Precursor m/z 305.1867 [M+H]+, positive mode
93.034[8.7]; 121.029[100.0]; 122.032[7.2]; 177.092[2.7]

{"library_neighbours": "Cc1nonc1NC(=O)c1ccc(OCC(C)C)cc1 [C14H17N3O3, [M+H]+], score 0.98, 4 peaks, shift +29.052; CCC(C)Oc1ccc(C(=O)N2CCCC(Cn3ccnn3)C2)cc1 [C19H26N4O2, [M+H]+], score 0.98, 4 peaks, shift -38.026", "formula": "C17H24N2O3", "rdbe": "7", "smiles": "C1(C(N)=O)CCN(C(=O)c2ccc(OCC(C)C)cc2)CC1", "instrument": "Bruker timsTOF Pro 2", "collision_energy": "40 eV", "ccs": "180.3"}
